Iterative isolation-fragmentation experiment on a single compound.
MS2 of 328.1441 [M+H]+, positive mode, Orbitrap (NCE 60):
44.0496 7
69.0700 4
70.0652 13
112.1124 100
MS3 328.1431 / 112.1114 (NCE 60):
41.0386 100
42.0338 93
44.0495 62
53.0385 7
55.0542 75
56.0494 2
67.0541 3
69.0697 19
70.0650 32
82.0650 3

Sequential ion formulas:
C13H22N5O3S+, minus C6H8N4O3S gives C7H14N+
Q: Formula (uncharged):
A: C13H21N5O3S
Q: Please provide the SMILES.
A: CNC(=O)NC(=O)CSc1nnc(CN2CCC(C)CC2)o1
